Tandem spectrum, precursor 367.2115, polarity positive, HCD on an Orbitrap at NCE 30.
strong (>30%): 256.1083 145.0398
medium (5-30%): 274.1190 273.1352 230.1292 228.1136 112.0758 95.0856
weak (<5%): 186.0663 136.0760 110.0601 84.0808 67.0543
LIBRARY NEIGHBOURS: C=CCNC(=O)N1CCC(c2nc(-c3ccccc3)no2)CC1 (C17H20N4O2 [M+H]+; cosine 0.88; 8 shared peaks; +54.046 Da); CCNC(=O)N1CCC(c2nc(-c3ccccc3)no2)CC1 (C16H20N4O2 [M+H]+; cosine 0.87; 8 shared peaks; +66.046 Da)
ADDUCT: [M+H]+
CANDIDATE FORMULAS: C16H26F4N4O (-0.1 ppm), C14H31FN6S2 (+1.8 ppm), C11H24F2N10O2 (-2.6 ppm), C21H26N4O2 (-3.7 ppm), C12H28FN8O2P (-4.0 ppm); 22 CHNOPSFCl formulas within 5 ppm
FORMULA: C21H26N4O2
GROUPS: urea; benzene ring; piperidine
SMILES: O=C(NCCC1=CCCC1)N1CCC(c2nc(-c3ccccc3)no2)CC1
